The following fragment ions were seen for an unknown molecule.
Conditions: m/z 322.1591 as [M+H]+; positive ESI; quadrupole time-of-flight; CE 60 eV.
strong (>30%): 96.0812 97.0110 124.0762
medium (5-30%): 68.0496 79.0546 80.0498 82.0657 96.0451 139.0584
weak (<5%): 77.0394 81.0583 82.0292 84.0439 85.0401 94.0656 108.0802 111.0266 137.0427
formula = C16H23N3O2S
groups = lactam; urea; thiophene
name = 3-(1-cyclopropyl-5-oxopyrrolidin-3-yl)-1-[2-methyl-3-(thiophen-2-yl)propyl]urea
smiles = CC(CNC(=O)NC1CC(=O)N(C2CC2)C1)Cc1cccs1
